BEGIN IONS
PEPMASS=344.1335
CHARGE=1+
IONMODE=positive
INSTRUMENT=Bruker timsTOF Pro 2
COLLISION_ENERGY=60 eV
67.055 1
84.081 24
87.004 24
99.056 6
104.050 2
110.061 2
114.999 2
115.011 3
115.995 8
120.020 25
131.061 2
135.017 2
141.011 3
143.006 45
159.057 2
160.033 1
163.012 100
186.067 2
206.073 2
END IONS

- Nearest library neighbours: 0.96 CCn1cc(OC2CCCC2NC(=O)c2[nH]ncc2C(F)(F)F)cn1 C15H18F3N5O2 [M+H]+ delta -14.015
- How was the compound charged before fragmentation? [M+H]+
- Possible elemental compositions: C15H21NO8 (-1.4 ppm), C14H16F3N5O2 (+1.8 ppm), C14H24F3NOS2 (+3.2 ppm), C17H23F2NS2 (+6.5 ppm); 59 CHNOPSFCl formulas within 10 ppm
- Identify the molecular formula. C14H16F3N5O2
- Give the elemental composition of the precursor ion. C14H17F3N5O2+
- Which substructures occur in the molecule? amide; pyrazole; trifluoromethyl
- Proper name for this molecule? N-[(1S,2R)-2-[(1-methyl-1H-pyrazol-4-yl)oxy]cyclopentyl]-4-(trifluoromethyl)-1H-pyrazole-5-carboxamide
- Any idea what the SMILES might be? Cn1cc(OC2CCCC2NC(=O)c2[nH]ncc2C(F)(F)F)cn1
